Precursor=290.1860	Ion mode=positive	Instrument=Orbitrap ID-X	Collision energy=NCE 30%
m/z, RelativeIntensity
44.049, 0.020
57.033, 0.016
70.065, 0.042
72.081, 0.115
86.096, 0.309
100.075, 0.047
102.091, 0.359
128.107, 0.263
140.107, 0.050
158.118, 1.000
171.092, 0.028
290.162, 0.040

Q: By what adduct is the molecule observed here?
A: [M+H]+
Q: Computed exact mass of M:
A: 289.1790
Q: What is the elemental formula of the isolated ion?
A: C16H24N3O2+
Q: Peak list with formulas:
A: 158.118 C8H16NO2+; 128.107 C7H14NO+; 102.091 C5H12NO+; 86.096 C5H12N+; 72.081 C4H10N+
Q: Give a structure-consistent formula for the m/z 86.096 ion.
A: C5H12N+
Q: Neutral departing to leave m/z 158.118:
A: C8H8N2
Q: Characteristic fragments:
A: 100.075 = methylene-morpholinium
Q: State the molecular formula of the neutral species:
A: C16H23N3O2
Q: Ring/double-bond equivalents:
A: 7
Q: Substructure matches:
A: alcohol; secondary amine; tertiary amine; nitrile; benzene ring; morpholine
Q: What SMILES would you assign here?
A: CC1COCC(CO)(CNCc2ccc(C#N)cc2)N1C
